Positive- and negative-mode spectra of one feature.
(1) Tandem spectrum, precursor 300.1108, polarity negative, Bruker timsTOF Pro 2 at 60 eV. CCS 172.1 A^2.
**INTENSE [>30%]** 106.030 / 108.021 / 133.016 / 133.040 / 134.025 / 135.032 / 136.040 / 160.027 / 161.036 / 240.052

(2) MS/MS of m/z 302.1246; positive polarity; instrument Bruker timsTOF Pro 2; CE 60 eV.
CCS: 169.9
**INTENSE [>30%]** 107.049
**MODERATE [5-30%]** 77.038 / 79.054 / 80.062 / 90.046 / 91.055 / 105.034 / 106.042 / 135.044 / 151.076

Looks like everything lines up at 301.1181 from 300.1108 as [M-H]-; 301.1173 from 302.1246 as [M+H]+ neutral.
Q: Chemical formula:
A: C14H15N5O3
Q: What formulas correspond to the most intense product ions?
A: from the [M+H]+ precursor, 151.076 C9H11O2+, 135.044 C8H7O2+, 107.049 C7H7O+, 90.046 C7H6+, 77.038 C6H5+
Q: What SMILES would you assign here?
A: COc1ccc(CNc2nc(=O)c3cn[nH]c3[nH]2)cc1OC
